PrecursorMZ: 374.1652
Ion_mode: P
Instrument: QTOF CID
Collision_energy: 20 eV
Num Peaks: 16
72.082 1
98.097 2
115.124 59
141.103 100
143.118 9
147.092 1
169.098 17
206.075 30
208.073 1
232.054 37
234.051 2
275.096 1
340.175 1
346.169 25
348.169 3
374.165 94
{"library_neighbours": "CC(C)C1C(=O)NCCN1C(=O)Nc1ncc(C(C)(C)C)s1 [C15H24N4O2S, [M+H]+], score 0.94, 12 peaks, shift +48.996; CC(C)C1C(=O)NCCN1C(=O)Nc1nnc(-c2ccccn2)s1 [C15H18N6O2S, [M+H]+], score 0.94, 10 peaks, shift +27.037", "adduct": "[M+H]+", "neutral_mass": "373.1572", "formula": "C18H23N5O2S", "neutral_losses": "CO (carbon monoxide) to 346.169", "rdbe": "10", "groups": "lactam; urea; benzene ring; piperazine", "smiles": "Cc1cc(C)cc(-c2nnc(NC(=O)N3CCNC(=O)C3C(C)C)s2)c1"}
